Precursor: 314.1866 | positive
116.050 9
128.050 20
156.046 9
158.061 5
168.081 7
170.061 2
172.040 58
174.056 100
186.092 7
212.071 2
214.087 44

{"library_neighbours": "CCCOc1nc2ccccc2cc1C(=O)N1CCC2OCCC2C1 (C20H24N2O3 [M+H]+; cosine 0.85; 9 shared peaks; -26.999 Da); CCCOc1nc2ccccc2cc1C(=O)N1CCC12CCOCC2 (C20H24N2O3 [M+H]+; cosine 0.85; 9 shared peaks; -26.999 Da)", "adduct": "[M+H]+", "neutral_mass": "313.1790", "formula": "C18H23N3O2", "fragments": "214.087 C13H12NO2+; 174.056 C10H8NO2+; 172.040 C10H6NO2+; 156.046 C10H6NO+; 128.050 C9H6N+", "name": "3-(1,4-diazepane-1-carbonyl)-2-propoxyquinoline", "smiles": "c1cccc2cc(C(=O)N3CCCNCC3)c(OCCC)nc12", "instrument": "Bruker timsTOF Pro 2", "collision_energy": "40 eV", "ccs": "177.3"}
